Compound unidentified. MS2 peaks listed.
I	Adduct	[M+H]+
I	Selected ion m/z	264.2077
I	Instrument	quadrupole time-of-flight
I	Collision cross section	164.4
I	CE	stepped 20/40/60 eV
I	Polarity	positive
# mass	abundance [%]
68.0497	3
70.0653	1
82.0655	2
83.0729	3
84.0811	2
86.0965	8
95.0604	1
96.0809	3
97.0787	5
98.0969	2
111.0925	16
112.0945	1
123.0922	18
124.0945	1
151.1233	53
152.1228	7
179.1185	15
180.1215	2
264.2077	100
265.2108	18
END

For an [M+H]+ ion, the uncharged species has mass 264.2077 - 1.0073 = 263.2004 Da.
Searched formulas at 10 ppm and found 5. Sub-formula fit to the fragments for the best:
C12H26FN3O2 -1.8 ppm, 10%
C15H25N3O +2.5 ppm, 69%
C8H22FN9 +8.4 ppm, 48%
We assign C15H25N3O, which fits the MS/MS peaks best (+2.5 ppm; RDBE = 5).
Going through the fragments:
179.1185 C10H15N2O+, loss of piperidine (C5H11N)
151.1233 C9H15N2+, loss of C6H11NO
123.0922 C7H11N2+, loss of C8H15NO
111.0925 C6H11N2+, loss of C9H15NO
96.0809 C6H10N+, loss of C9H16N2O
86.0965 C5H12N+, loss of C10H14N2O
68.0497 C4H6N+, loss of C11H20N2O
Observed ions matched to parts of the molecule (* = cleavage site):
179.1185 *C(=O)C1CCN(CCCC#N)CC1
151.1233 *C1CCN(CCCC#N)CC1
96.0809 *CN1CCC(*)CC1
86.0965 *N1CCCCC1
Candidate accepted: C1CN(CCCC#N)CCC1C(=O)N1CCCCC1, C15H25N3O.
